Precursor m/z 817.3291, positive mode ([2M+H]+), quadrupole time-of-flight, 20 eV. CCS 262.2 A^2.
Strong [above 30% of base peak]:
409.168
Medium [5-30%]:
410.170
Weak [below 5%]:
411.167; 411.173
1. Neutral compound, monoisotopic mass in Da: 408.1598
2. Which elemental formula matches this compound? C22H21FN4O3
